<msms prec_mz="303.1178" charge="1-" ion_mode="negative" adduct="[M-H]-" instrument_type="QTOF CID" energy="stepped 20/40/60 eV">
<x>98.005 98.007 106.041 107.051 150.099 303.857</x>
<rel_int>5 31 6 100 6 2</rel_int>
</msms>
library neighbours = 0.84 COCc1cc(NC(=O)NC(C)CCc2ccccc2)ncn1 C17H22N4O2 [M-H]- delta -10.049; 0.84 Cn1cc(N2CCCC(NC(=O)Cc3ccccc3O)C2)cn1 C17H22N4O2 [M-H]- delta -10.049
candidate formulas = C16H20N2O2S (+1.7 ppm), C14H25O3PS (-3.7 ppm), C11H21ClN6S (+4.5 ppm), C18H18F2O2 (-7.9 ppm), C16H17FN2O3 (+9.1 ppm); 42 CHNOPSFCl formulas within 10 ppm
formula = C16H20N2O2S
fragments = 107.051 C7H7O-, 106.041 C7H6O-, 98.007 C4H4NS-
groups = amide, benzene ring, thiazole
smiles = CCC(Oc1ccccc1C)C(=O)NCc1cnc(C)s1
name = N-[(2-methyl-1,3-thiazol-5-yl)methyl]-2-(2-methylphenoxy)butanamide
